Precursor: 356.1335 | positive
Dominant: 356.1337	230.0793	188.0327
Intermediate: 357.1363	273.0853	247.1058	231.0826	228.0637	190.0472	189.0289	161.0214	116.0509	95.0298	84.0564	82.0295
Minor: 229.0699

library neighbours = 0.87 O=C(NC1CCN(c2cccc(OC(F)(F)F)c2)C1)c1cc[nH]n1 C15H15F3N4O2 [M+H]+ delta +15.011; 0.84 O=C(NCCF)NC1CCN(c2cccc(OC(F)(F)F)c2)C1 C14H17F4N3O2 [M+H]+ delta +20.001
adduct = [M+H]+
formula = C15H16F3N5O2
fragments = 273.0853 C12H12F3N2O2+, 247.1058 C11H14F3N2O+, 230.0793 C11H11F3NO+, 228.0637 C11H9F3NO+, 190.0472 C8H7F3NO+, 188.0327 C8H5F3NO+, 161.0214 C7H4F3O+, 84.0564 C3H6N3+
smiles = Cn1nncc1C(=O)NC1CCN(c2cccc(OC(F)(F)F)c2)C1
instrument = Bruker timsTOF Pro 2
collision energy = stepped 20/40/60 eV
ccs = 183.7
